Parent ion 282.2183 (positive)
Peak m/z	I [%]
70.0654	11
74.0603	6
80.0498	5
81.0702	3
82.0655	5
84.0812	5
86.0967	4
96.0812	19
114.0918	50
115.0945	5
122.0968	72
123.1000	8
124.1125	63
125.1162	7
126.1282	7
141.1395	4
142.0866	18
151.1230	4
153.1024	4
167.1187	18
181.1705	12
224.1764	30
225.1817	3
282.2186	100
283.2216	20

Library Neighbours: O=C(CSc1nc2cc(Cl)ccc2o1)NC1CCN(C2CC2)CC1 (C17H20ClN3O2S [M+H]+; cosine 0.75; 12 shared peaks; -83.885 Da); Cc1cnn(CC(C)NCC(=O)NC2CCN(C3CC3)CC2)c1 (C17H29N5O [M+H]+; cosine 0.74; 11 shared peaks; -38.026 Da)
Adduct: [M+H]+
Formula: C15H27N3O2
Fragments: 224.1764 C12H22N3O+, 181.1705 C11H21N2+, 167.1187 C9H15N2O+, 142.0866 C7H12NO2+, 124.1125 C8H14N+, 122.0968 C8H12N+, 114.0918 C6H12NO+, 96.0812 C6H10N+
Rdbe: 4
Groups: amide, alcohol, tertiary amine, piperidine
Smiles: O=C(CN(CCO)C1CC1)NC1CCN(C2CC2)CC1
Instrument: Bruker timsTOF Pro 2
Collision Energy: stepped 20/40/60 eV
Ccs: 166.9
